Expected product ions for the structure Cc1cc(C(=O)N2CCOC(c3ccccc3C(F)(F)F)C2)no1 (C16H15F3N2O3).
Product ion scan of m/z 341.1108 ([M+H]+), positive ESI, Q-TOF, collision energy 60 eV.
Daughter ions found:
| m/z | rel. int. |
|---|---|
| 101.039 | 7 |
| 109.043 | 13 |
| 110.024 | 100 |
| 115.055 | 6 |
| 127.055 | 14 |
| 128.050 | 47 |
| 133.046 | 30 |
| 145.046 | 6 |
| 146.041 | 14 |
| 146.054 | 9 |
| 147.056 | 10 |
| 148.056 | 27 |
| 151.036 | 21 |
| 152.043 | 5 |
| 154.066 | 7 |
| 158.041 | 12 |
| 159.042 | 12 |
| 165.051 | 6 |
| 166.047 | 8 |
| 174.071 | 7 |
Collision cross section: 169.1
